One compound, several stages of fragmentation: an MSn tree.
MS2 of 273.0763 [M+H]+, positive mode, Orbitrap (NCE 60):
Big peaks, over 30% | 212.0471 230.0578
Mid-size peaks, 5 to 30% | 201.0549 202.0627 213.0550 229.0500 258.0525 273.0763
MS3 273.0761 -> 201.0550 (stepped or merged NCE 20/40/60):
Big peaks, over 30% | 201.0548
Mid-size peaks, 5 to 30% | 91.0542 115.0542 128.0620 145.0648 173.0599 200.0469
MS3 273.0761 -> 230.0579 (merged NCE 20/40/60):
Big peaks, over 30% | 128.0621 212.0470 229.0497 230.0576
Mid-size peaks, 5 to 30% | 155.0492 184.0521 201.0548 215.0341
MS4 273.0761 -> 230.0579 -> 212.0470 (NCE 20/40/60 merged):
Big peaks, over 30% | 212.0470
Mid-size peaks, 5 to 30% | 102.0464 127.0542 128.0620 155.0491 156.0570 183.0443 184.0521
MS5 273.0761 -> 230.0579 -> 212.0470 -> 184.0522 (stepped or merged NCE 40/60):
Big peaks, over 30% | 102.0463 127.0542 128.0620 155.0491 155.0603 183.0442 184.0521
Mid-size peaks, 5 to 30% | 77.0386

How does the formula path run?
C15H13O5+ -(C3H4O2)-> C12H9O3+
C15H13O5+ -(C2H3O)-> C13H10O4+ -(H2O)-> C13H8O3+ -(CO)-> C12H8O2+
Q: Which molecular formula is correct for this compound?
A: C15H12O5
Q: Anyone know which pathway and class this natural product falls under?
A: Polyketides; Xanthones; Methyl xanthones
Q: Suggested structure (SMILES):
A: O=c1c2c(C)cc(O)cc2oc2cc(OC)cc(O)c12
Q: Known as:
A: Griseoxanthone C
Q: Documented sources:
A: Penicillium griseofulvum, Penicillium concentricum, Penicillium canescens
